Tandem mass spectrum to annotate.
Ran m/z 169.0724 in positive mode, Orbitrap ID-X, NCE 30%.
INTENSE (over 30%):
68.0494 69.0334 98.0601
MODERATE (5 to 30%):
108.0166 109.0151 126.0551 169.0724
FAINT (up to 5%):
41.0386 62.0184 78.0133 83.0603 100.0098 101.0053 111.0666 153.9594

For [M+H]+ the neutral molecule weighs 169.0724 - 1.0073 = 168.0651.
C6H8N4O2 (+2.4 ppm, RDBE 5) is the single formula within the 5 ppm limit.
Annotated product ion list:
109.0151 C3HN4O+, loss of C3H8O
41.0386 C3H5+, loss of C3H4N4O2
Our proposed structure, C1(c2nnnn2CC(=O)O)CC1, matches the formula C6H8N4O2.
